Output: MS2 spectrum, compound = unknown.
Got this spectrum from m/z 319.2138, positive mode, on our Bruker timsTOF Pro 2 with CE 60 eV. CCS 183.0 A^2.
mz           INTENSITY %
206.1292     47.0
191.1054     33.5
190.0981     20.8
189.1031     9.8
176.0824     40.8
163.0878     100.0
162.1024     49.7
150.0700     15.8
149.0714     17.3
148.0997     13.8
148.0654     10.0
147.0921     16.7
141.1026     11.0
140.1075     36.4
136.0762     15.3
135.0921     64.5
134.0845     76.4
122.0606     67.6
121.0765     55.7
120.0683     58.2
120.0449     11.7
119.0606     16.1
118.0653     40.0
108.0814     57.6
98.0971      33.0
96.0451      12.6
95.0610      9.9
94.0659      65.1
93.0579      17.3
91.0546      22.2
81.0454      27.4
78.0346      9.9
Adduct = [M+H]+
Formula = C17H26N4O2
Smiles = CC(=O)N1CCN(C(=O)c2cnc(C(C)(C)C)nc2)C(C)(C)C1
